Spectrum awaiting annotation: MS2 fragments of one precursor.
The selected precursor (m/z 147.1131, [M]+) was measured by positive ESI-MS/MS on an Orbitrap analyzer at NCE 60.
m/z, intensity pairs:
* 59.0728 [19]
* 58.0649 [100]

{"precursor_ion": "C6H15N2O2+", "fragments": "59.0728 C3H9N+; 58.0649 C3H8N+", "formula": "C6H15N2O2+", "class": "Organic acids and derivatives > Carboxylic acids and derivatives > Amino acids, peptides, and analogues", "groups": "carboxylic acid", "smiles": "C[N+](C)(C)NCCC(=O)O", "name": "Mildronate"}
